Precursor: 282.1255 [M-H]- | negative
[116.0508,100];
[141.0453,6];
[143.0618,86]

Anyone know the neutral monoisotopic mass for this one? 283.1321. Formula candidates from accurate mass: C8H19ClFN7O (+1.5 ppm), C16H17N3O2 (+2.5 ppm), C15H22ClNO2 (-4.0 ppm), C10H19F2N3O4 (-5.6 ppm); 20 CHNOPSFCl formulas within 10 ppm. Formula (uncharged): C16H17N3O2. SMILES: CC1(C(=O)NCC(=O)Nc2cnc3ccccc3c2)CC1. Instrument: Bruker timsTOF Pro 2. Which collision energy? 60 eV. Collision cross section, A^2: 173.0.
